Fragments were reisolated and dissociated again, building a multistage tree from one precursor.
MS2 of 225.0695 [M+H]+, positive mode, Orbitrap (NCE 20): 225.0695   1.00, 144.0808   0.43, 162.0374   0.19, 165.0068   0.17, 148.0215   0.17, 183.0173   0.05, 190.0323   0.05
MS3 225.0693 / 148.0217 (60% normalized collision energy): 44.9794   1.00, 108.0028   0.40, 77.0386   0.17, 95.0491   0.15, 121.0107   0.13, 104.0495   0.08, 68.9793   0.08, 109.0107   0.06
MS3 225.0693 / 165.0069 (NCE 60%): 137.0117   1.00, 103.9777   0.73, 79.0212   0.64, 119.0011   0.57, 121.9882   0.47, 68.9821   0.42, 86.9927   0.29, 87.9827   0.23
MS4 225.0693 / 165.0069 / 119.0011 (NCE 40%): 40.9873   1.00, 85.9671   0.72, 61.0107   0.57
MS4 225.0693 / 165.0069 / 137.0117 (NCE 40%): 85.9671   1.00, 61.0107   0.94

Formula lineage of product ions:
C10H13N2O2S+, minus C2H7NO2 gives C8H6NS+
What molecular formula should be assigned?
C10H12N2O2S
What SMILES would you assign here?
O=S1(=O)NC2CCCN2c2ccccc21
